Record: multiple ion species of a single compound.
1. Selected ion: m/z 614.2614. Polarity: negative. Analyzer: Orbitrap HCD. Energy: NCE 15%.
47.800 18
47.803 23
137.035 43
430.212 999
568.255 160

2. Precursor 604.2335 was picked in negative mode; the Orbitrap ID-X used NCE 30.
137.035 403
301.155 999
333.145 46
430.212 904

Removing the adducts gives 569.2632 from 614.2614 as [M+HCOO]-; 569.2641 from 604.2335 as [M+Cl]-.
Q: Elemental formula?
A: C32H35N5O5
Q: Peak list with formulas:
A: from the [M+HCOO]- precursor, 568.255 C32H34N5O5-, 430.212 C26H28N3O3-, 137.035 C6H5N2O2-
Q: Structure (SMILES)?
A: COc1ccc(C2(CNC(=O)C(Cc3c[nH]c4ccccc34)NC(=O)Nc3ccc([N+](=O)[O-])cc3)CCCCC2)cc1
Q: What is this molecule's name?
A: ML-18
